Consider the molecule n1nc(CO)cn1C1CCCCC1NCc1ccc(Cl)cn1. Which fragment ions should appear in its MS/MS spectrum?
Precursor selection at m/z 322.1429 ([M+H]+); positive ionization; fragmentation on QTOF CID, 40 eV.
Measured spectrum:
strong (>30%): 126.0109
medium (5-30%): 97.0891 96.0814 223.1000 82.0656 81.0706 206.0735 79.0549 134.0968 90.0345 178.0420 128.0259
